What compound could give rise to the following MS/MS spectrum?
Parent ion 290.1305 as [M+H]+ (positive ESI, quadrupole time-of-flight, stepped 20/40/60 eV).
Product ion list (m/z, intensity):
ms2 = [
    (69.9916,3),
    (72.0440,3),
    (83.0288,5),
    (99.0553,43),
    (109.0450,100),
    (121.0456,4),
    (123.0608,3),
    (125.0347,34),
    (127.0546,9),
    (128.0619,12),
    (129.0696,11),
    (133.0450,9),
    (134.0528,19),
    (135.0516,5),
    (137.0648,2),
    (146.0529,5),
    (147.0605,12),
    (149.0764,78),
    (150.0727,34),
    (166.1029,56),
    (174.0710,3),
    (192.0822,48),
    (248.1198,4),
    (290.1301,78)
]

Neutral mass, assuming [M+H]+: 290.1305 - 1.0073 = 289.1232 Da.
Elemental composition C15H16FN3O2 (+2.0 ppm, RDBE 9), picked from 25 formulas within 10 ppm.
Top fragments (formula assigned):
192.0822 C11H11FNO+, loss of C4H6N2O
166.1029 C10H13FN+, loss of C5H4N2O2
150.0727 C9H9FN+, loss of C6H8N2O2
149.0764 C10H10F+, loss of C5H7N3O2
147.0605 C10H8F+, loss of C5H9N3O2
134.0528 C9H7F+, loss of C6H10N3O2
125.0347 C5H5N2O2+, loss of C10H12FN
109.0450 C7H6F+, loss of C8H11N3O2; fluorobenzyl
99.0553 C4H7N2O+, loss of C11H10FNO
Portions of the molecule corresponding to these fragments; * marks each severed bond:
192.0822 *C(=O)N1CCc2cccc(F)c2C1C
166.1029 *N1CCc2cccc(F)c2C1C
150.0727 *C1c2c(F)cccc2CCN1*
149.0764 *CCc1cccc(F)c1C(*)C
So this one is 8-fluoro-1-methyl-N-(5-methyl-1,2-oxazol-3-yl)-1,2,3,4-tetrahydroisoquinoline-2-carboxamide, C15H16FN3O2, with SMILES Cc1cc(NC(=O)N2CCc3cccc(F)c3C2C)no1.
